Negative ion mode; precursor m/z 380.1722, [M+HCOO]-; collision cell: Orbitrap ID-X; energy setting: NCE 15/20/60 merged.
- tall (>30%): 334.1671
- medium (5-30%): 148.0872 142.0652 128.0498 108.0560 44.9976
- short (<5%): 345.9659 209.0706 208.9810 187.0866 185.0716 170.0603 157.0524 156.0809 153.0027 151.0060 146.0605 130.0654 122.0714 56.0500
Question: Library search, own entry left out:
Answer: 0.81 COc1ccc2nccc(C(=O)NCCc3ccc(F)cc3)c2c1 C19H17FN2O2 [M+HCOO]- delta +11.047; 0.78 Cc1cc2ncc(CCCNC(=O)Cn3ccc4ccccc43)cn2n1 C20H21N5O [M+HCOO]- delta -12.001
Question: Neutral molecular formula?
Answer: C19H21N5O
Question: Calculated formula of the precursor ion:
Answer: C20H22N5O3-
Question: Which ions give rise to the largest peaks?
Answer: 148.0872 C8H10N3-; 128.0498 C9H6N-; 108.0560 C5H6N3-
Question: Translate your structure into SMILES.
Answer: Cc1ccc(N2CC(N(C)C(=O)Cc3c[nH]c4ccccc34)C2)nn1
